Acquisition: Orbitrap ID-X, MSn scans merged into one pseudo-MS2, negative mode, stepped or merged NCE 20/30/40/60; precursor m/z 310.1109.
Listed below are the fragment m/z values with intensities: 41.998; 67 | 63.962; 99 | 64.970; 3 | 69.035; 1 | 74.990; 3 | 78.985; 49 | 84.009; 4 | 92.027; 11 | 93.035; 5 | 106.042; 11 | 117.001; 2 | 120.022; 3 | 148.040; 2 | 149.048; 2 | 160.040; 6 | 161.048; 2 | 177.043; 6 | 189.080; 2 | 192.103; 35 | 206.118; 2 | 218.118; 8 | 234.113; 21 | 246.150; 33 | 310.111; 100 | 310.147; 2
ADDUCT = [M-H]-
NEUTRAL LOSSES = O2S (sulfur dioxide) to 246.150
FORMULA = C15H21NO4S
SMILES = c1(C(=O)NC2CCS(=O)(=O)C2)ccc(OCCCC)cc1
